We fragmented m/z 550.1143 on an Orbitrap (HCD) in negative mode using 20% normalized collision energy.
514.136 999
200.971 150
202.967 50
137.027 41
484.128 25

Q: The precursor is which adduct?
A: [M+Cl]-
Q: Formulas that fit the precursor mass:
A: C21H24F3N5O5S (-0.2 ppm), C20H30F4N3O2PS2 (-0.8 ppm), C24H29ClF3N3S2 (+1.1 ppm), C16H35Cl2N3O9S (-4.3 ppm), C15H26F5N5O7S (-4.7 ppm); 226 CHNOPSFCl formulas within 5 ppm
Q: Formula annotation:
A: C21H24F3N5O5S
Q: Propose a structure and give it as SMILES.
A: Cc1[nH]nc(C(F)(F)F)c1Cc1sc2c(c1C(=O)N1CC(C)(O)CO1)c(=O)n(C)c(=O)n2C(C)C
